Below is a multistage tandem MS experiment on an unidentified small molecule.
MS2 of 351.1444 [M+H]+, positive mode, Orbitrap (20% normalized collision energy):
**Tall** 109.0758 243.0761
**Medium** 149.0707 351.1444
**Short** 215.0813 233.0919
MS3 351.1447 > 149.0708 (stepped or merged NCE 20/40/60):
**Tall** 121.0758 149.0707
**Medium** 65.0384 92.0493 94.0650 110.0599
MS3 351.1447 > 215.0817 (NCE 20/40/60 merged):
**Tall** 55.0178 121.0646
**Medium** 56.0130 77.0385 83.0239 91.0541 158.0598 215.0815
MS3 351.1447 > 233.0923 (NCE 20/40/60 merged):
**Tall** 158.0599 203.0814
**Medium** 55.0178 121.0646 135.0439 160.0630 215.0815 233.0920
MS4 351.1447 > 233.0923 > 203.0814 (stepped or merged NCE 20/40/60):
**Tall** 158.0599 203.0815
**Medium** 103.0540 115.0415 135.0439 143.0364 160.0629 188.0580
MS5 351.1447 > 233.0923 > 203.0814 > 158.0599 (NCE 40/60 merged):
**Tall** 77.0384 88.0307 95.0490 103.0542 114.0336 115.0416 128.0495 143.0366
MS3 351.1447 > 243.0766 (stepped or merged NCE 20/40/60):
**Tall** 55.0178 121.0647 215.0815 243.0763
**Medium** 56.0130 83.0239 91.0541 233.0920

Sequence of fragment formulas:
C19H19N4O3+ -(C11H10N2O2)-> C8H9N2O+
C19H19N4O3+ -(C7H8N2O)-> C12H11N2O2+
C19H19N4O3+ -(C6H8N2)-> C13H11N2O3+
Formula: C19H18N4O3
Smiles: COc1ccc(-c2cc(=O)n(CC(=O)Nc3cccc(C)n3)cn2)cc1
